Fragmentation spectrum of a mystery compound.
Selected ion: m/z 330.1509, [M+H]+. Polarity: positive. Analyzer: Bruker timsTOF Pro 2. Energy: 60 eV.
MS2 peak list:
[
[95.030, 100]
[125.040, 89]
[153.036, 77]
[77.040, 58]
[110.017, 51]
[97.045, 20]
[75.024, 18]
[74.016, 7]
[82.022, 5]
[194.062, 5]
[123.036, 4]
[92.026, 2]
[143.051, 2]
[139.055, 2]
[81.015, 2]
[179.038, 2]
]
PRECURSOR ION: C19H21FNO3+
FORMULA: C19H20FNO3
RDBE: 10
GROUPS: amide; methoxy; benzene ring; piperidine; aryl fluoride
SMILES: COc1cc(C(=O)N2CCC(Oc3ccccc3)CC2)ccc1F
